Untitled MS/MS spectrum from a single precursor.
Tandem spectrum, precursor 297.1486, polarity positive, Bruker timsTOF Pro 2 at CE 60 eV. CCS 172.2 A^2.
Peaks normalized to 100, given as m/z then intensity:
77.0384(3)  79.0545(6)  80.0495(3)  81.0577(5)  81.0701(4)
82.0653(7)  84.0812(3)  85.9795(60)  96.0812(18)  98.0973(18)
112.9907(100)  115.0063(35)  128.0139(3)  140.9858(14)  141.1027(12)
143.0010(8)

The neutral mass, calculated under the [M+H]+ assumption, is 297.1486 - 1.0073 = 296.1413 Da.
Within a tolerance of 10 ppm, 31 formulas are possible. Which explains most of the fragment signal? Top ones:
C11H24N2O5S +2.5 ppm, 75%
C14H21ClN4O +3.2 ppm, 99%
C13H21N4O2P +3.8 ppm, 99%
Fragment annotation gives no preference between C14H21ClN4O and C13H21N4O2P; C14H21ClN4O is the formula (+3.2 ppm, RDBE 6).
Taking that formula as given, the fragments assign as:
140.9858 C5H2ClN2O+, loss of C9H20N2
115.0063 C4H4ClN2+, loss of C10H18N2O
112.9907 C4H2ClN2+, loss of C10H20N2O
98.0973 C6H12N+, loss of C8H10ClN3O
96.0812 C6H10N+, loss of C8H12ClN3O
Matched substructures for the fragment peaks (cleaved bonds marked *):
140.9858 *C(=O)c1ncncc1Cl
115.0063 *c1ncncc1Cl
112.9907 *c1ncncc1Cl
96.0812 *CC1CCCN(*)C1
Note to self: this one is CC(C)N1CCCC(CNC(=O)c2ncncc2Cl)C1, C14H21ClN4O.
